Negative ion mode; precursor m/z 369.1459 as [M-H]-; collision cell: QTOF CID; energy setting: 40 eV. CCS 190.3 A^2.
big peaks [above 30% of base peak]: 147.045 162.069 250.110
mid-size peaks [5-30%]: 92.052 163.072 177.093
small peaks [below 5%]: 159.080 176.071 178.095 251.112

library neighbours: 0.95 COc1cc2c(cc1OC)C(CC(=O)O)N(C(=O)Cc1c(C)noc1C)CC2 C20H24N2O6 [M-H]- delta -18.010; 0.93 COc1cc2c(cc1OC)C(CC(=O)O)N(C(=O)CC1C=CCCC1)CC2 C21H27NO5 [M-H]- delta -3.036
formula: C20H22N2O5
fragments: 250.110 C13H16NO4-, 177.093 C11H13O2-, 162.069 C10H10O2-, 147.045 C9H7O2-, 92.052 C6H6N-
smiles: COc1cc2c(cc1OC)C(CC(=O)O)N(C(=O)Cc1cccnc1)CC2
